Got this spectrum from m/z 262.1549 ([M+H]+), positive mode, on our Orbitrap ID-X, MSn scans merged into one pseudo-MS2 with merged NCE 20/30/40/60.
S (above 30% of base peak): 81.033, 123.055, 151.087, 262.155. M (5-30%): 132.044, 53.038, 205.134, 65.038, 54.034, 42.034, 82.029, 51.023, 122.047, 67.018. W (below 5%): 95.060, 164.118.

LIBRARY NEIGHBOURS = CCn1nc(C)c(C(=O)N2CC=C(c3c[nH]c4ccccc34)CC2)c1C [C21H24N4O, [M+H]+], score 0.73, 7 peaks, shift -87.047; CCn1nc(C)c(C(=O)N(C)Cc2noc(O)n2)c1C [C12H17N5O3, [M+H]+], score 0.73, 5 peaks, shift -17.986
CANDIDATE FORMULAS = C14H19N3O2 (-0.4 ppm), C9H20ClN7 (+2.9 ppm), C7H19N9S (-3.0 ppm), C9H19F4N3O (+4.6 ppm); 5 CHNOPSFCl formulas within 5 ppm
FORMULA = C14H19N3O2
FRAGMENTS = 151.087 C8H11N2O+; 132.044 C8H6NO+; 123.055 C6H7N2O+; 81.033 C5H5O+; 53.038 C4H5+
GROUPS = amide, furan, pyrazole
SMILES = CCn1nc(C)c(C(=O)N(C)Cc2ccoc2)c1C
